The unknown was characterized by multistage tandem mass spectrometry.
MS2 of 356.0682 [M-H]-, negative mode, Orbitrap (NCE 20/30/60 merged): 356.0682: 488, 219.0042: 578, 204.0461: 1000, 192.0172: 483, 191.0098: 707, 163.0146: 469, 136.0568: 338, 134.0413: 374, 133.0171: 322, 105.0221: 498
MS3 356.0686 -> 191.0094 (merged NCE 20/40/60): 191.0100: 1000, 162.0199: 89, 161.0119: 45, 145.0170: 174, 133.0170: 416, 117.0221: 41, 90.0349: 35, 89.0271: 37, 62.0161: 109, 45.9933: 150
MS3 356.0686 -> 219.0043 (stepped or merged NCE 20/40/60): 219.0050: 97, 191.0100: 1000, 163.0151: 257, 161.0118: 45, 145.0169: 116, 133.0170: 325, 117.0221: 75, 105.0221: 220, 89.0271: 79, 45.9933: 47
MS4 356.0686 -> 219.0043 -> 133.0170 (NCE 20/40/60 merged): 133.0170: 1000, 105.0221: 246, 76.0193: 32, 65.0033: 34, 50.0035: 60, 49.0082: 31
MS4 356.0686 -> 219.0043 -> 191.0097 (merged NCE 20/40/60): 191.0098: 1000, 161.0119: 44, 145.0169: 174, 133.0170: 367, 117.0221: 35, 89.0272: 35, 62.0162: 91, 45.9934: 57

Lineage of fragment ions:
C17H11FN3O5- -(C9H8FNO)-> C8H3N2O4-
C17H11FN3O5- -(C8H8FN)-> C9H3N2O5- -(C2NO3)-> C7H3NO2-
C17H11FN3O5- -(C8H8FN)-> C9H3N2O5- -(CO)-> C8H3N2O4-
Identify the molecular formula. C17H12FN3O5. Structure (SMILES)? O=C(Cn1c(=O)oc2cc([N+](=O)[O-])ccc21)N1CCc2ccc(F)cc21.
